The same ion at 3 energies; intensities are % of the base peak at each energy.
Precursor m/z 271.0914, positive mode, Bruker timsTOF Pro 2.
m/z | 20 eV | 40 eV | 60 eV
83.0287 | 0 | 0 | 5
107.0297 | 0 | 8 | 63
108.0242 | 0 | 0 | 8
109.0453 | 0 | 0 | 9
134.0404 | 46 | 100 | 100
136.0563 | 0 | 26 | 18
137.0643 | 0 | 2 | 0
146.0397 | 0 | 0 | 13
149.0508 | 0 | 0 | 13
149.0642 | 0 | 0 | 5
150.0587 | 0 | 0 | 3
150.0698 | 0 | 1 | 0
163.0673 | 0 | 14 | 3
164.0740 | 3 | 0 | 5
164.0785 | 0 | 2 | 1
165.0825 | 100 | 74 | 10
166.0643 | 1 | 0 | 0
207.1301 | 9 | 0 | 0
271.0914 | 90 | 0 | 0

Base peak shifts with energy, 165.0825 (C9H10FN2+) first, then 134.0404 (C8H5FN+) at the top of the ramp.
State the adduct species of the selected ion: [M+H]+
Which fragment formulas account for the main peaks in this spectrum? 165.0825 C9H10FN2+; 163.0673 C9H8FN2+; 149.0508 C8H6FN2+; 146.0397 C9H5FN+; 136.0563 C8H7FN+; 134.0404 C8H5FN+; 107.0297 C7H4F+
Identify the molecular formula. C12H15FN2O2S
What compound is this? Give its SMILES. CCCS(=O)(=O)N(C)Cc1ccc(F)cc1C#N
